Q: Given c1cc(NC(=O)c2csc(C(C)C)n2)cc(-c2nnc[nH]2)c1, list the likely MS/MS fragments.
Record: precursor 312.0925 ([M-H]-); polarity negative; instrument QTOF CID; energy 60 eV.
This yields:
mass | height (%)
253.0546 | 4.8
186.0447 | 2.2
185.0474 | 100.0
169.0518 | 5.3
159.0673 | 15.1
158.0594 | 5.5
157.0408 | 7.9
156.0329 | 11.0
142.0411 | 23.3
141.0456 | 2.6
131.0485 | 4.5
126.0382 | 5.9
115.0302 | 14.5
